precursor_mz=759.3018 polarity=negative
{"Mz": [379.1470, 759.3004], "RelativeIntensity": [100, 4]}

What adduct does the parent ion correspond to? [2M-H]-. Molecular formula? C19H22F2N2O4. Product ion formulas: 379.1470 C19H21F2N2O4-. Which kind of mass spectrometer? Bruker timsTOF Pro 2. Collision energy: 20 eV. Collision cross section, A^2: 256.6.
